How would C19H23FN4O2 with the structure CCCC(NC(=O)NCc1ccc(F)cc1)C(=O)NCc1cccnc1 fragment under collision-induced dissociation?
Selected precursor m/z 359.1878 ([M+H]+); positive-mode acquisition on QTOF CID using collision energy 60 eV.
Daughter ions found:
{"ms2": [[135.0564, 11.2], [120.0679, 2.7], [119.0613, 5.0], [109.0770, 100.0], [109.0461, 29.2], [107.0613, 7.6], [94.0661, 7.9], [93.0581, 23.1], [92.0506, 44.1], [80.0508, 27.5], [72.0818, 6.7]]}
Ion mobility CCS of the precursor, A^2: 179.5
